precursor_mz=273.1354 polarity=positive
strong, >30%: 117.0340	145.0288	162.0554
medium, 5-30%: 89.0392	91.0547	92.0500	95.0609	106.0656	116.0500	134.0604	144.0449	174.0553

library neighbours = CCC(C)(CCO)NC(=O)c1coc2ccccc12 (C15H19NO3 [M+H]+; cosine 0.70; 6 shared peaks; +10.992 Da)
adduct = [M+H]+
formula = C14H16N4O2
precursor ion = C14H17N4O2+
fragments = 162.0554 C9H8NO2+, 145.0288 C9H5O2+, 144.0449 C9H6NO+, 134.0604 C8H8NO+, 117.0340 C8H5O+, 116.0500 C8H6N+, 95.0609 C5H7N2+, 92.0500 C6H6N+
smiles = CCc1[nH]ncc1NC(=O)c1cccc(C(N)=O)c1C
instrument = Bruker timsTOF Pro 2
collision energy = 40 eV
ccs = 175.9
